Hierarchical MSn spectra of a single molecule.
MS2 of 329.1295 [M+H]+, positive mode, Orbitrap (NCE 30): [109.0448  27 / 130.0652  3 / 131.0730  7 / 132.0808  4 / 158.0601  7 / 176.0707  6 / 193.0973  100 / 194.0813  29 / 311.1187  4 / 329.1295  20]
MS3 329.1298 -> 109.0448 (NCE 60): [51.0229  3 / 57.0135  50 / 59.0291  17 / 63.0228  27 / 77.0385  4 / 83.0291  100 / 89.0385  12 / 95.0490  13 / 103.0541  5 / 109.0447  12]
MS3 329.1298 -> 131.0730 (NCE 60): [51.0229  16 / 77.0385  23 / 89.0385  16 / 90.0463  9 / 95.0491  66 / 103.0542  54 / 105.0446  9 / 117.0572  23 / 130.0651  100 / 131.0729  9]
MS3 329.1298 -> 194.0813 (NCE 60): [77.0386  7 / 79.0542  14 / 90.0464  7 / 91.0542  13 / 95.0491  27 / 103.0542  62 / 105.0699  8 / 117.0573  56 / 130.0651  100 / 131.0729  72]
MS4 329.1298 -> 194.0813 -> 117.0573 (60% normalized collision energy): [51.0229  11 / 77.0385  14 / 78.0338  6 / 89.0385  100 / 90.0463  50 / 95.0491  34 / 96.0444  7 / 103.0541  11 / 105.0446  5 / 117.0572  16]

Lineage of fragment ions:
C18H18FN2O3+ -(C11H12N2O3)-> C7H6F+
C18H18FN2O3+ -(C9H9FNO3)-> C9H9N+
Top-ranked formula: C18H17FN2O3
Give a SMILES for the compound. O=C(Cc1ccc(F)cc1)NCc1ccc(C(=O)O)c(C2CC2)n1
